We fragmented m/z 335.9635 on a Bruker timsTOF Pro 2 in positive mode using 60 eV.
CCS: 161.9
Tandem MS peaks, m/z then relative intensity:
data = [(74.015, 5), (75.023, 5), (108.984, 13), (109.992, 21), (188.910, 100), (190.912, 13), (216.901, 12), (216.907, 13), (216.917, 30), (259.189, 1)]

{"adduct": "[M+H]+", "formula": "C11H11BrClNO4", "smiles": "Clc1cc(Br)ccc1C(=O)NCC(C)(O)C(=O)O", "name": "3-[(4-bromo-2-chlorophenyl)formamido]-2-hydroxy-2-methylpropanoic acid"}
